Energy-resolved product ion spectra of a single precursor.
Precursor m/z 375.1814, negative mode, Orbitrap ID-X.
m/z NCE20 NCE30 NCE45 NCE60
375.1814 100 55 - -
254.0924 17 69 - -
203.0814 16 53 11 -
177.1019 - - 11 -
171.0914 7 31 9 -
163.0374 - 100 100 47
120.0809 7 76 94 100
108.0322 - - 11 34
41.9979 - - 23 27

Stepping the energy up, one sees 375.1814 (C22H23N4O2-) lose its lead to 120.0809 (C8H10N-).
- which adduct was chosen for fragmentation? [M-H]-
- Annotate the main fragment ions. 254.0924 C14H12N3O2-; 203.0814 C11H11N2O2-; 177.1019 C10H13N2O-; 171.0914 C11H11N2-; 163.0374 C7H5N3O2-; 120.0809 C8H10N-; 108.0322 C5H4N2O-; 41.9979 CNO-
- Anyone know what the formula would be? C22H24N4O2
- Structure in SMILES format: Cc1cccc(C)c1NC(=O)CNC(=O)c1cnn(Cc2ccccc2)c1C
